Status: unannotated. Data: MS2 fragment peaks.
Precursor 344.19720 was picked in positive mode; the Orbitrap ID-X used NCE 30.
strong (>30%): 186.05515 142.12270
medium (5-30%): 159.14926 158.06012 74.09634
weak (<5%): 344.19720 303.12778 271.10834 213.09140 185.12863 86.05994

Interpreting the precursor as [M+H]+ gives M = 344.19720 - 1.0073, i.e. 343.1899 Da.
Candidates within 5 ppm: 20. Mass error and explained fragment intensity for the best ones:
C10H27FN7O3P +0.6 ppm, 94%
C19H25N3O3 +1.0 ppm, 99%
C12H25N9OS -1.0 ppm, 68%
C9H23F2N9O3 +2.1 ppm, 95%
Fragment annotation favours C19H25N3O3, with a +1.0 ppm error and RDBE of 9.
Product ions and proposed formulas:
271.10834 C15H15N2O3+, loss of diethylamine (C4H11N)
186.05515 C11H8NO2+, loss of C8H18N2O
159.14926 C8H19N2O+, loss of C11H7NO2
158.06012 C10H8NO+, loss of C9H18N2O2
142.12270 C8H16NO+, loss of C11H10N2O2
74.09634 C4H12N+, loss of C15H14N2O3
Structural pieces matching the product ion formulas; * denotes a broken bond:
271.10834 *C(=O)CCCNC(=O)Cc1cc2ccccc2c(=O)[nH]1
186.05515 *C(=O)Cc1cc2ccccc2c(=O)[nH]1
159.14926 *NCCCC(=O)N(CC)CC
158.06012 *Cc1cc2ccccc2c(=O)[nH]1
Confirmed: CCN(CC)C(=O)CCCNC(=O)Cc1cc2ccccc2c(=O)[nH]1 (C19H25N3O3).
